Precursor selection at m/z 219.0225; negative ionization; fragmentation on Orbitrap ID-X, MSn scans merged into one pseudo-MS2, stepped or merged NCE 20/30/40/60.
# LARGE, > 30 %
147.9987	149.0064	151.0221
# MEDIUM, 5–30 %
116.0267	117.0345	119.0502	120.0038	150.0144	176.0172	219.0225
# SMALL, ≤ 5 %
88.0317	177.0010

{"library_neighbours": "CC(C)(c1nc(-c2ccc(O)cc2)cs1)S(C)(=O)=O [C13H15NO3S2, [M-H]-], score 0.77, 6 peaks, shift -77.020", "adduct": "[M-H]-", "formula": "C10H8N2O2S", "precursor_ion": "C10H7N2O2S-", "rdbe": "8", "class": "1-hydroxy-2-unsubstituted benzenoids", "name": "Z-5-(4-Hydroxybenzylidene)-2-imino-1,3-thiazolidin-4-one", "smiles": "NC1=NC(=O)C(=Cc2ccc(O)cc2)S1"}
